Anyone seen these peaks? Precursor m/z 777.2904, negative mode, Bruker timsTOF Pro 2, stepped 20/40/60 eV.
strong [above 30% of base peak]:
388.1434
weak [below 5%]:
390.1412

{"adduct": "[2M-H]-", "formula": "C20H24ClN3O3"}
